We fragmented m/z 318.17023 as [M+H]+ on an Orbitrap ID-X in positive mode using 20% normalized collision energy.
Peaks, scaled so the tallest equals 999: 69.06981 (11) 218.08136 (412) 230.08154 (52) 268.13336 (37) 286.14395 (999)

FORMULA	C18H23NO4
PRECURSOR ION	C18H24NO4+
FRAGMENTS	286.14395 C17H20NO3+, 268.13336 C17H18NO2+, 230.08154 C13H12NO3+, 218.08136 C12H12NO3+
CLASS	Organoheterocyclic compounds > Furopyridines
NP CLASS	Alkaloids / Anthranilic acid alkaloids
SMILES	COc1c2c(nc3occc13)C(CC=C(C)C)(OC)C(O)CC2
NAME	Haplophyllidine
MAIN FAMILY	Rutaceae
